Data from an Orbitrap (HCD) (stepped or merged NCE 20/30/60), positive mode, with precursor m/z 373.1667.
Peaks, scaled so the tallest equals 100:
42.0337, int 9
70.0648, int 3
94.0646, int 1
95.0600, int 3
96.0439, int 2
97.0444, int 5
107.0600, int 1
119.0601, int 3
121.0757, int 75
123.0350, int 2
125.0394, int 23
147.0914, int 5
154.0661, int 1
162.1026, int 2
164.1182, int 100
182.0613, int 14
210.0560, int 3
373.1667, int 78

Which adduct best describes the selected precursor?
[M+H]+
Exact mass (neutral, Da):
372.1598
Determine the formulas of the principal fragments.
164.1182 C9H14N3+; 125.0394 C7H6FO+; 121.0757 C7H9N2+
Composition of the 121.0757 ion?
C7H9N2+
Molecular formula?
C19H21FN4O3
Predicted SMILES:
O=C(COc1ccc(F)cc1)NCC(=O)N1CCN(c2ccccn2)CC1
Proper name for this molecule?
2-(4-FLUOROPHENOXY)-N-{2-OXO-2-[4-(PYRIDIN-2-YL)PIPERAZIN-1-YL]ETHYL}ACETAMIDE
